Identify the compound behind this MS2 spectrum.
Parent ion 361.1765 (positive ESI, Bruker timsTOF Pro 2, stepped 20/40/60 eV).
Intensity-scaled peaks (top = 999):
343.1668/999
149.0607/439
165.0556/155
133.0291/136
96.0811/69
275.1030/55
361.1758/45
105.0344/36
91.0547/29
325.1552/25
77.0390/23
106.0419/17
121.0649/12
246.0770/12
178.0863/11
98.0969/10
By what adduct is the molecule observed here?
[M+H]+
Molecular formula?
C19H24N2O5
Elucidated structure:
C1(C(=O)NCc2ccc(OC)c(C(=O)O)c2)CC(=O)N(C2CCCC2)C1
What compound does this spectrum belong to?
5-{[(1-cyclopentyl-5-oxopyrrolidin-3-yl)formamido]methyl}-2-methoxybenzoic acid
